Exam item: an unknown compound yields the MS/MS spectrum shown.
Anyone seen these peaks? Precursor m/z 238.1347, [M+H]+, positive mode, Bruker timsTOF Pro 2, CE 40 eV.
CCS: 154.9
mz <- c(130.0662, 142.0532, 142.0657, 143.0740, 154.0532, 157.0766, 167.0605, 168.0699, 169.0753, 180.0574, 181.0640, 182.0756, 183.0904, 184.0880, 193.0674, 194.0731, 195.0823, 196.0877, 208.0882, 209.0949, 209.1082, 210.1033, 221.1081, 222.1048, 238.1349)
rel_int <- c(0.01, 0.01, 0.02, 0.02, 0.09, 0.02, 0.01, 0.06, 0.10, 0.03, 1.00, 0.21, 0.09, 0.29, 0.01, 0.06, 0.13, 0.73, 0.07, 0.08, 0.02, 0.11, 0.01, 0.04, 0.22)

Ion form [M+H]+; neutral M computed as 238.1347 - 1.0073 = 237.1274.
Against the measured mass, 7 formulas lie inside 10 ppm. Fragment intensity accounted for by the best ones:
C12H16FN3O -1.3 ppm, 27%
C15H15N3 +3.5 ppm, 90%
C14H20ClN -4.2 ppm, 55%
C7H19N5O2S +6.2 ppm, 85%
Note: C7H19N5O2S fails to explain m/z 143.0740, but C15H15N3 accounts for it as C10H9N+.
The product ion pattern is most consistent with C15H15N3 (mass error +3.5 ppm, RDBE 10).
Annotated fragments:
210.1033 C13H12N3+, loss of ethylene (C2H4)
209.0949 C13H11N3+, loss of C2H5
208.0882 C13H10N3+, loss of C2H6
196.0877 C12H10N3+, loss of C3H6
194.0731 C12H8N3+, loss of C3H8
184.0880 C11H10N3+, loss of C4H6
181.0640 C11H7N3+, loss of C4H9
169.0753 C11H9N2+, loss of C4H7N
154.0532 C10H6N2+, loss of C5H10N
Portions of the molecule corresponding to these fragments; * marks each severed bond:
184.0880 *N(*)c1c(C#N)cnc2c(C)cccc12
181.0640 *N(*)c1c(C#N)cnc2c(C)cccc12
169.0753 *c1c(C#N)cnc2c(C)cccc12
154.0532 *c1c(C#N)cnc2c(*)cccc12
Final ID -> Cc1cccc2c(N3CCCC3)c(C#N)cnc12 | C15H15N3
